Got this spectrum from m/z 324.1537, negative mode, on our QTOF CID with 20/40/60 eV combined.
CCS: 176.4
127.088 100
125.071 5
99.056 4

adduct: [M-H]-
candidate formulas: C13H22F3N3O3 (-1.1 ppm), C16H21F2N3O2 (+2.4 ppm), C13H25F2N3O2S (-7.9 ppm), C11H19F4N7 (-8.7 ppm); 30 CHNOPSFCl formulas within 10 ppm
formula: C16H21F2N3O2
precursor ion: C16H20F2N3O2-
smiles: N1(C(=O)NCC(C)c2ccc(F)c(F)c2)CCCC1C(=O)NC
